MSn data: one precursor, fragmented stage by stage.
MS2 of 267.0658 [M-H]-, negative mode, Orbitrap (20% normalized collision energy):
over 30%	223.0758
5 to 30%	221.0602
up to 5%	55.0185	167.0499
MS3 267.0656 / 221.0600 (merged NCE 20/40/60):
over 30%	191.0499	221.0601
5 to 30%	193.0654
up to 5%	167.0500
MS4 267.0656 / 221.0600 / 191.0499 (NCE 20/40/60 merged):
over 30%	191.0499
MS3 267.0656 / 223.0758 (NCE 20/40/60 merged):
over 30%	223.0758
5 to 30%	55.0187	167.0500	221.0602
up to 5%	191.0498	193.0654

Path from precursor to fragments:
C16H11O4-, minus CH2O2 gives C15H9O2-, minus CH2O gives C14H7O-
C16H11O4-, minus CO2 gives C15H11O2-
formula	C16H12O4
class	Organoheterocyclic compounds > Benzofurans > Dibenzofurans
name	Furobufen
smiles	O=C(O)CCC(=O)c1ccc2oc3ccccc3c2c1
